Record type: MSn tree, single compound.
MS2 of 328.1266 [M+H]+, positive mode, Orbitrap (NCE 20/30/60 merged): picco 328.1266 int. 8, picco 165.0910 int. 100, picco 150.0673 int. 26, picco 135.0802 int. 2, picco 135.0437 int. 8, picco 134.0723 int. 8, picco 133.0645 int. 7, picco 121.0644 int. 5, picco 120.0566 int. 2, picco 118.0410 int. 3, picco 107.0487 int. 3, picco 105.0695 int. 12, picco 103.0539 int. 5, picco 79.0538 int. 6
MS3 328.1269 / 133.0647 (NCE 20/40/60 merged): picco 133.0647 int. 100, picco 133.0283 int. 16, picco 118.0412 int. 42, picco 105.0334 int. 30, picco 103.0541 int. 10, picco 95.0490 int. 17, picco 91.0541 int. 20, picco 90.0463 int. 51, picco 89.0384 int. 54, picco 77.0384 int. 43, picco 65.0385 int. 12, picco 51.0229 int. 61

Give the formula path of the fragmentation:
C15H17F3N3O2+, minus C6H8F3N3O gives C9H9O+
{"formula": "C15H16F3N3O2", "smiles": "COc1ccc(CCNc2nccc(C(F)(F)F)n2)cc1OC"}
